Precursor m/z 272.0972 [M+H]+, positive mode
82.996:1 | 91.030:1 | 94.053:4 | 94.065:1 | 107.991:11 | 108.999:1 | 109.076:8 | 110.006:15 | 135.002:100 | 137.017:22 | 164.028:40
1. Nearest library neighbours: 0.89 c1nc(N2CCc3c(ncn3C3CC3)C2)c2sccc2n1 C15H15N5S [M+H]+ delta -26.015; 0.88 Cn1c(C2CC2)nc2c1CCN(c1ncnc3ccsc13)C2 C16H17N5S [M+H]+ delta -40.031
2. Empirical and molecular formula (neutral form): C13H13N5S
3. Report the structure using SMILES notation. C1Cc2c(ncn2C)CN1c1ncnc2ccsc12
4. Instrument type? Bruker timsTOF Pro 2
5. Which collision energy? 60 eV
6. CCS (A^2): 161.5
